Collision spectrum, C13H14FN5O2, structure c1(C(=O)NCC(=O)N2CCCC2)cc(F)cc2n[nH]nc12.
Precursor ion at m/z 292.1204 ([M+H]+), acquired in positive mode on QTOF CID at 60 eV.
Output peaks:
strong (>30%): 164.027 [C7H3FN3O+] 108.025 81.015 136.020
medium (5-30%): 93.015 84.081 [C5H10N+]
weak (<5%): 182.038 72.083
Ion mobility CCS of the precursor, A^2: 166.7
